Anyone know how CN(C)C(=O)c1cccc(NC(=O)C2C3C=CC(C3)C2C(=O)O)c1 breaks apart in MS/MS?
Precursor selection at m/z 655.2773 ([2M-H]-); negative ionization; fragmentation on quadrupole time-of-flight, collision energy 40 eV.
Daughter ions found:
HIGH, > 30 %	327.1344 [C18H19N2O4-], 261.0892 [C13H13N2O4-]
MID, 5–30 %	217.0983 [C12H13N2O2-], 309.1241 [C18H17N2O3-]
LOW, ≤ 5 %	262.0862, 217.0904
